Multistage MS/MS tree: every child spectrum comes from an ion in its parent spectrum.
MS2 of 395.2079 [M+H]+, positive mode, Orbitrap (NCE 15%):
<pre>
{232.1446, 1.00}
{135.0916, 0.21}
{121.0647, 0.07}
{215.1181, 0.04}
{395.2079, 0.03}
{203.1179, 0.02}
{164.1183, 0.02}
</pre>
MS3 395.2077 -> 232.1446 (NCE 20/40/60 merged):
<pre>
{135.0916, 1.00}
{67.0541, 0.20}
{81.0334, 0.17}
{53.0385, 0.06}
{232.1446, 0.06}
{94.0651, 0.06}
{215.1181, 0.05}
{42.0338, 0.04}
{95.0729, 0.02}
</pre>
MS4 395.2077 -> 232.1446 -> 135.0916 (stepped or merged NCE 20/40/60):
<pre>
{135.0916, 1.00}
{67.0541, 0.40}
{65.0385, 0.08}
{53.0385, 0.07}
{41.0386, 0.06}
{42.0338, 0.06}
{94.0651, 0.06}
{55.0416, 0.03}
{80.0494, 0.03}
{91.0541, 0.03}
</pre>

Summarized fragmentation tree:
C22H27N4O3+ -(C9H9NO2)-> C13H18N3O+ -(C5H7NO)-> C8H11N2+
1. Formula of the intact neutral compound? C22H26N4O3
2. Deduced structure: COc1ccc(CNC(=O)N(Cc2ccco2)Cc2nn(C)c3c2CCC3)cc1
